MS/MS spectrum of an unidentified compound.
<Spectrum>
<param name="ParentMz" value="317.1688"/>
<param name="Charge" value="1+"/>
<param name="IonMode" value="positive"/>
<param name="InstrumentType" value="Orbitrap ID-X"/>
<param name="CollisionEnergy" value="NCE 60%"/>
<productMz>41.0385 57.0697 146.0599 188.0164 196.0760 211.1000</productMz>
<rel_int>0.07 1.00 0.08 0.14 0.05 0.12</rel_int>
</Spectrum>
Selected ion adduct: [M+H]+. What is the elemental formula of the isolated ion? C18H25N2OS+. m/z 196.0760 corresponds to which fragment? C13H10NO+. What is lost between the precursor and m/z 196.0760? C5H15NS. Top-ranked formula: C18H24N2OS. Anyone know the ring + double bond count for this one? 8. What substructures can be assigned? phenol, nitrile, benzene ring. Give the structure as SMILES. CC(C)(C)c1cc(C=C(C#N)C(N)=S)cc(C(C)(C)C)c1O. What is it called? Tyrphostin AG 879.
